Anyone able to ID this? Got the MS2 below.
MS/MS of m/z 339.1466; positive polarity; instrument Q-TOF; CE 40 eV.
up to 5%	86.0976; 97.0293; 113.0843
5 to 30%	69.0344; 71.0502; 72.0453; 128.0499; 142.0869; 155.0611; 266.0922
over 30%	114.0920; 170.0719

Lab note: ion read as [M+H]+, so M = 339.1466 - 1.0073 = 338.1393 Da.
Within 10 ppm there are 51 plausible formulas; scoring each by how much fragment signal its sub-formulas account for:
C16H23N2O4P -0.7 ppm, 100%
C11H18N10OS +2.2 ppm, 100%
C18H18N4O3 +4.2 ppm, 100%
C13H19ClN8O +6.8 ppm, 100%
Rather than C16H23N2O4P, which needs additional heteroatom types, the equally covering C18H18N4O3 is selected (+4.2 ppm, RDBE 12).
Sub-formulas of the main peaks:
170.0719 C10H8N3+, loss of C8H11NO3
142.0869 C7H12NO2+, loss of C11H7N3O
128.0499 C9H6N+, loss of C9H13N3O3
114.0920 C6H12NO+, loss of C12H7N3O2
72.0453 C3H6NO+, loss of C15H13N3O2
Fragment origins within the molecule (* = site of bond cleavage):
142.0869 *C1CCC(C(=O)N(C)C)O1
128.0499 *c1nccc2ccccc12
114.0920 *CCC(*)C(=O)N(C)C
72.0453 *C(=O)N(C)C
On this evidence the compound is (2R,5S)-5-[3-(isoquinolin-1-yl)-1,2,4-oxadiazol-5-yl]-N,N-dimethyloxolane-2-carboxamide (C18H18N4O3), SMILES c1(-c2noc(C3CCC(C(=O)N(C)C)O3)n2)nccc2ccccc12.
